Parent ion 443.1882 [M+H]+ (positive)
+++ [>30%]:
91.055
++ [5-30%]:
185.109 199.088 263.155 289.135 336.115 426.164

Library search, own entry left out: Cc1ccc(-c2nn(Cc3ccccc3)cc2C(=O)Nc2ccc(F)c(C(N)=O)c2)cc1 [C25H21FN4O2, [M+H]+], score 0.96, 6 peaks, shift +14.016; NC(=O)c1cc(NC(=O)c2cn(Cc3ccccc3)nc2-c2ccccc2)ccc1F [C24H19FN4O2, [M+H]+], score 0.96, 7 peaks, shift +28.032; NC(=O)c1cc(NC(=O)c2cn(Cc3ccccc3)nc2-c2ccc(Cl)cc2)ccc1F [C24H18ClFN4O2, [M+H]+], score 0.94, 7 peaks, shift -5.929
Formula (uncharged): C26H23FN4O2
PRECURSOR_FORMULA: C26H24FN4O2+
Assigned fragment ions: 426.164 C26H21FN3O2+, 336.115 C19H15FN3O2+
Annotated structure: Cc1ccc(-c2nn(Cc3ccccc3)cc2C(=O)Nc2ccc(F)c(C(N)=O)c2)cc1C
Which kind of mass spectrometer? Bruker timsTOF Pro 2
Which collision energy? 40 eV
Collision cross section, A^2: 206.3
